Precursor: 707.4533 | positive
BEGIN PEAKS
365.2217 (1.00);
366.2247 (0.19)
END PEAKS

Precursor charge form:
[2M+Na]+
Formula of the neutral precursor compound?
C21H30N2O2
MS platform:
Bruker timsTOF Pro 2
Which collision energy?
20 eV
Collision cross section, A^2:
271.8
